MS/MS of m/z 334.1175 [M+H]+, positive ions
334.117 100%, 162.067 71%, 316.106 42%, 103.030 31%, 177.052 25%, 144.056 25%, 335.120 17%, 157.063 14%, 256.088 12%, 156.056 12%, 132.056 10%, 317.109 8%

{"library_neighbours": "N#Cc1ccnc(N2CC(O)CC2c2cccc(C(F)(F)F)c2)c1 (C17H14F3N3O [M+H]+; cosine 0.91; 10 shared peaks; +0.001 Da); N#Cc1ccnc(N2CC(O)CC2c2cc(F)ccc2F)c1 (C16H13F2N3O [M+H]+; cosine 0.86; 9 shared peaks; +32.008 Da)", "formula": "C17H14F3N3O", "smiles": "OC1CC(c2cccc(C(F)(F)F)c2)N(c2ccc(C#N)cn2)C1", "instrument": "Bruker timsTOF Pro 2", "collision_energy": "20/40/60 eV combined", "ccs": "176.1"}
